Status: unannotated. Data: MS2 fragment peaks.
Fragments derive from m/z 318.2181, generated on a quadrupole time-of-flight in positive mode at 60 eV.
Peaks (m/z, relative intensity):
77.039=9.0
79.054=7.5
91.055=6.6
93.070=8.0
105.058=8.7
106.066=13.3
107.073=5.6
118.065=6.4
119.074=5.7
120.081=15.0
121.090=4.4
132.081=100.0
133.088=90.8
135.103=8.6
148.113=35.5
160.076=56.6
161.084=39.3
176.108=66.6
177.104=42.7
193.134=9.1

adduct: [M+H]+
formula: C18H27N3O2
smiles: CCc1nc(C(C)C)ccc1C(=O)NC1CCC(=O)NC1(C)C
